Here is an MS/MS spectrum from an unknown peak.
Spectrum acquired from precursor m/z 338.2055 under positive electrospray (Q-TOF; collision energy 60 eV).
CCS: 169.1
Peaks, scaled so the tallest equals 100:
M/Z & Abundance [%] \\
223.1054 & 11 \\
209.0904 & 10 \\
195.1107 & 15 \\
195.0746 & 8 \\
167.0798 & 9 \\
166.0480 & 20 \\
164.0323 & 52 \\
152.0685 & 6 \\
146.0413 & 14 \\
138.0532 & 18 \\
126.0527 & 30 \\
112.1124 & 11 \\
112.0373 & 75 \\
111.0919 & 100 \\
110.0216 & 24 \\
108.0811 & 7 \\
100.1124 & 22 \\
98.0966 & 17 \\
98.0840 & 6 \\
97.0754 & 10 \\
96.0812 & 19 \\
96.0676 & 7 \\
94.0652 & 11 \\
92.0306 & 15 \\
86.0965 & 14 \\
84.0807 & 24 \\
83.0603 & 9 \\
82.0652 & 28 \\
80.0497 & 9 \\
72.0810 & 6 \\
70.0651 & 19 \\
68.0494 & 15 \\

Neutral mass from [M+H]+: 338.2055 - 1.0073 = 337.1982 Da.
10 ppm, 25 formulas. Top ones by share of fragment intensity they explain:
C15H26F3N3O2 +1.5 ppm, 97%
C13H23N9O2 +2.2 ppm, 90%
C11H22F3N9 +9.5 ppm, 79%
C18H23N7 -9.7 ppm, 71%
Result: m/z 92.0306 explained (C3H4F2N+, C15H26F3N3O2); not explained (C13H23N9O2).
The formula C15H26F3N3O2 best accounts for the observed fragments, at +1.5 ppm and RDBE 3.
Annotated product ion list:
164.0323 C6H5F3NO+, loss of C9H22N2O
126.0527 C4H7F3N+, loss of C11H20N2O2
112.0373 C3H5F3N+, loss of C12H22N2O2
111.0919 C6H11N2+, loss of C9H16F3NO2
110.0216 C3H3F3N+, loss of C12H24N2O2
84.0807 C5H10N+, loss of C10H17F3N2O2
82.0652 C5H8N+, loss of C10H19F3N2O2
Suggested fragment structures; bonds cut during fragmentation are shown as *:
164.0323 *C1CCN(CC(F)(F)F)C1=O
126.0527 *CCN(*)CC(F)(F)F
112.0373 *CN(*)CC(F)(F)F
111.0919 *CN1CCCN(*)CC1
Assigned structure CC(C)(O)CN1CCCN(C2CCN(CC(F)(F)F)C2=O)CC1; molecular formula C15H26F3N3O2.
